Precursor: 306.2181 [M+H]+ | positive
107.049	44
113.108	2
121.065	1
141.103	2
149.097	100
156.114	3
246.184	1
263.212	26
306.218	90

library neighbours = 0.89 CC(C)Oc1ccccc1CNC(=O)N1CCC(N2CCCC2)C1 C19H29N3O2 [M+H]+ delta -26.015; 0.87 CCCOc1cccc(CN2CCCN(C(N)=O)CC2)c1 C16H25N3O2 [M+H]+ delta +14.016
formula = C17H27N3O2
smiles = CC(C)Oc1ccccc1CN1CCCCC1CNC(N)=O
name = [(1-{[2-(propan-2-yloxy)phenyl]methyl}piperidin-2-yl)methyl]urea
instrument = Bruker timsTOF Pro 2
collision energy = 20 eV
ccs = 170.1
